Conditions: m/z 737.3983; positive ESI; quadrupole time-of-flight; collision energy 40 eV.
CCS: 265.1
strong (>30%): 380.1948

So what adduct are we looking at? [2M+Na]+
State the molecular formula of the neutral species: C20H27N3O3
Elemental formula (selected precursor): C40H54N6NaO6+
Q: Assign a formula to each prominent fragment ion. 380.1948 C20H27N3NaO3+
